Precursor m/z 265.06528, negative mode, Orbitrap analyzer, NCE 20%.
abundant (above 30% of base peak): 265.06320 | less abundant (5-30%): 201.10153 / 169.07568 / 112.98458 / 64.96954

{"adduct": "[M-H]-", "candidate_formulas": "C12H14N2O3S (+0.2 ppm), C10H16F2N2S2 (+1.0 ppm), C11H16ClFO4 (+1.7 ppm), C20H10O (-2.3 ppm); 14 CHNOPSFCl formulas within 5 ppm", "formula": "C12H14N2O3S", "rdbe": "7", "smiles": "COCCNS(=O)(=O)c1cccc2cnccc12"}
